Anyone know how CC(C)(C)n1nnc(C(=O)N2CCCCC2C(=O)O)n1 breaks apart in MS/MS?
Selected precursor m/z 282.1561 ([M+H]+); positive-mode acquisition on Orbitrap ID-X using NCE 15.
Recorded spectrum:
57.0698 49
128.0706 70
152.0819 22
180.0881 199
198.0875 25
208.0833 78
226.0938 999
282.1570 75
